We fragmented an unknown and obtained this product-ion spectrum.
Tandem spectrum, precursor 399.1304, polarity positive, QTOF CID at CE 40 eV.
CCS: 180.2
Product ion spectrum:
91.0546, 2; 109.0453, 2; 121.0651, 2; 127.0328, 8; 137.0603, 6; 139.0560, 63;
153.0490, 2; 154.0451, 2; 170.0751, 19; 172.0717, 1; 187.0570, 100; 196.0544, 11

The [M+H]+ assignment implies a neutral mass of 399.1304 - 1.0073 = 398.1231 Da.
Even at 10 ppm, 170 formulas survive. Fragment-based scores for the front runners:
C10H20F2N10OS2 0.0 ppm, 100%
C17H18ClF3N6 -0.6 ppm, 100%
C12H15F5N8O2 -1.7 ppm, 100%
C17H20F2N4O3S +1.8 ppm, 100%
Coverage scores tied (C17H20F2N4O3S, C17H18ClF3N6); formula set to C17H20F2N4O3S (+1.8 ppm, RDBE 9).
Fragments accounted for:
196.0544 C8H10N3OS+, loss of C9H11F2NO2
187.0570 C9H9F2O2+, loss of C8H12N4OS
170.0751 C7H12N3S+, loss of C10H9F2NO3
127.0328 C5H7N2S+, loss of C12H14F2N2O3
Correct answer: COc1ccc(CNC(=O)N2CCN(c3nccs3)CC2)c(OC(F)F)c1 with formula C17H20F2N4O3S
